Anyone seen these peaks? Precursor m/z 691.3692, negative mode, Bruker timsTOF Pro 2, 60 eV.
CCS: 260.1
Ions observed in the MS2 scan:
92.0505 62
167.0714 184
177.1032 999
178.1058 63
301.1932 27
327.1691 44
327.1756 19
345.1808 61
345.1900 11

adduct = [2M-H]-
formula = C19H26N2O4
smiles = CC(C)NC(=O)c1ccc(NC(=O)CC2(C(=O)O)CCCCC2)cc1
